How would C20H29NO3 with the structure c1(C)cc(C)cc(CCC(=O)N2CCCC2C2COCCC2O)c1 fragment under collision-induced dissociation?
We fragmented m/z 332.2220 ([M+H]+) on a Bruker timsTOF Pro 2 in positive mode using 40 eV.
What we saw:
70.0657(64)
119.0858(100)
124.1124(39)
133.1015(73)
136.1124(25)
154.1229(98)
172.1336(30)
